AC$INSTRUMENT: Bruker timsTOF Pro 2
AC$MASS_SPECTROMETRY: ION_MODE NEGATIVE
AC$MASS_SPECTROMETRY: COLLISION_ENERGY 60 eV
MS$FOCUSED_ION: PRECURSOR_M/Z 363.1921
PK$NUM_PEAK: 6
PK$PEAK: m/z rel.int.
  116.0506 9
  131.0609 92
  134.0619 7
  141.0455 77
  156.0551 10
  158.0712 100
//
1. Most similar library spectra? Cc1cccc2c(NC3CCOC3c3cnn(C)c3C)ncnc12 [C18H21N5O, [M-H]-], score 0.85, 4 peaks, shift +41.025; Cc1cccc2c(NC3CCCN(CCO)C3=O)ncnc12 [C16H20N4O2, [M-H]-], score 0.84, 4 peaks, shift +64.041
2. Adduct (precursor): [M-H]-
3. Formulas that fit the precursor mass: C20H24N6O (-4.9 ppm), C22H30ClFO (+6.7 ppm), C12H28ClF3N6O (+7.8 ppm); 46 CHNOPSFCl formulas within 10 ppm
4. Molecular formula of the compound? C20H24N6O
5. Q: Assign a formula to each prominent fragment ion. 158.0712 C9H8N3-; 156.0551 C9H6N3-; 141.0455 C9H5N2-; 131.0609 C8H7N2-; 116.0506 C8H6N-
6. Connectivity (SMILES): Cc1cccc2c(NCC3CC(=O)N(C)C3c3cnn(C)c3C)ncnc12
